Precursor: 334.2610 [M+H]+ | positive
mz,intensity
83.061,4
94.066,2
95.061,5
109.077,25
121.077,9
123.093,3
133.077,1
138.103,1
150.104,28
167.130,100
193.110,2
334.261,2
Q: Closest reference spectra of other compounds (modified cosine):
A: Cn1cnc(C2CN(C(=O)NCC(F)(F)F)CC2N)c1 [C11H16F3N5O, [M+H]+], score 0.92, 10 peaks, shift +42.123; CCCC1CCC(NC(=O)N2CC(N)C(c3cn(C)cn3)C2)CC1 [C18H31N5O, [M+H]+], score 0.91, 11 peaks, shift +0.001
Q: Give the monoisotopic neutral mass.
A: 333.2529
Q: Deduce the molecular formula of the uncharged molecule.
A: C18H31N5O
Q: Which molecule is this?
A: rac-(3R,4S)-3-amino-N-(4-ethyl-4-methylcyclohexyl)-4-(1-methyl-1H-imidazol-4-yl)pyrrolidine-1-carboxamide
Q: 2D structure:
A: CCC1(C)CCC(NC(=O)N2CC(N)C(c3cn(C)cn3)C2)CC1
Q: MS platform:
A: Bruker timsTOF Pro 2
Q: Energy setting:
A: stepped 20/40/60 eV
Q: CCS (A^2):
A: 191.3
